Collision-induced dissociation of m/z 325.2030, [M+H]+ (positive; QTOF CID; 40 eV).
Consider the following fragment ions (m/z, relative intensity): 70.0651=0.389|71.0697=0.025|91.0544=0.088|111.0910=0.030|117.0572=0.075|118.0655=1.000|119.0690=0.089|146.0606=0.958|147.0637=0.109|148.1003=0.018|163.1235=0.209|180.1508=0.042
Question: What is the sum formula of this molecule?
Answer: C19H24N4O
Question: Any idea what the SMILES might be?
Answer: Cc1nn(C)c(C)c1C1CCCN1C(=O)C1CC1c1cccnc1
